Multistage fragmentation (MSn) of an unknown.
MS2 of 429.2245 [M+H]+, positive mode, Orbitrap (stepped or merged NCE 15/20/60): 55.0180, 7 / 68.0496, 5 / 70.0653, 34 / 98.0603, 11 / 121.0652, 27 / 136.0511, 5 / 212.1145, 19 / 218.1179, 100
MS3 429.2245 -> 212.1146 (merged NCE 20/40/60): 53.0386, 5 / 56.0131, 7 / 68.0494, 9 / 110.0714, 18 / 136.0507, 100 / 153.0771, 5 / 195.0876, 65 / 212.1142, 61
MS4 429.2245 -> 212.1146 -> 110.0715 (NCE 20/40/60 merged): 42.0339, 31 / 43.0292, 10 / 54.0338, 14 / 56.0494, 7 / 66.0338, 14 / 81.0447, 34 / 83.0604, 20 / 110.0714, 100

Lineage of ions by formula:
C21H29N6O4+ -(C13H15NO2)-> C8H14N5O2+ -(C3H6N2O2)-> C5H8N3+
Formula:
C21H28N6O4
2D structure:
CNC(=O)Cn1nc(NC(=O)NC(C)c2ccc(OCC(=O)NC3CC3)cc2)cc1C
